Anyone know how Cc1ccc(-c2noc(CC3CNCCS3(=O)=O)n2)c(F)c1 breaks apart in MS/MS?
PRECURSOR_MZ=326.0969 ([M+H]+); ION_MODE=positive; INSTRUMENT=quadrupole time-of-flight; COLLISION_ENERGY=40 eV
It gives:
ions:
  96.045: 100
  151.068: 60  # C8H8FN2+
  150.060: 18  # C5H12NO2S+
  82.066: 11  # C5H8N+
  189.084: 9  # C11H10FN2+
  136.057: 8
  206.086: 5
  205.078: 5  # C11H10FN2O+
